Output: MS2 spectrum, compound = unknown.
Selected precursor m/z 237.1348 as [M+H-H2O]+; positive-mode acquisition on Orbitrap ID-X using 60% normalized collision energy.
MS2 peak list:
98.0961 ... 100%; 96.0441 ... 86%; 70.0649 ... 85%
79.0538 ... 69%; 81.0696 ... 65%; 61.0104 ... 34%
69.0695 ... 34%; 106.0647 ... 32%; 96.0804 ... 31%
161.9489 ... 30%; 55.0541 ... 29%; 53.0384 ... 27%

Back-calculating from [M+H-H2O]+, 237.1348 + 17.0033 yields a neutral mass of 254.1381 Da.
Note: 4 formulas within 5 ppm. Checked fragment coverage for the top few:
C11H18N4O3 +0.8 ppm, 90%
C8H19FN4O4 -3.7 ppm, 60%
C6H19ClN8O +4.1 ppm, 60%
Taking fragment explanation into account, C11H18N4O3 ranks highest (+0.8 ppm; RDBE 5).
Fragment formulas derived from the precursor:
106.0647 C7H8N+, loss of C4H9N3O2
98.0961 C6H12N+, loss of C5H5N3O2
96.0441 C5H6NO+, loss of C6H11N3O
81.0696 C6H9+, loss of C5H8N4O2
79.0538 C6H7+, loss of C5H10N4O2
70.0649 C4H8N+, loss of C7H9N3O2
69.0695 C5H9+, loss of C6H8N4O2
Taken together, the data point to Cc1nc(CNC(=O)N2CCCC(C)(O)C2)no1 (C11H18N4O3).
